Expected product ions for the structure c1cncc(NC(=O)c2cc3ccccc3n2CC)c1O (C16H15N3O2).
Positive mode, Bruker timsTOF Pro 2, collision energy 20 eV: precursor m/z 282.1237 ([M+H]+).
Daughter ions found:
137.035 11.5
154.066 2.5
172.076 100.0
264.114 6.6
282.124 4.2
CCS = 169.6
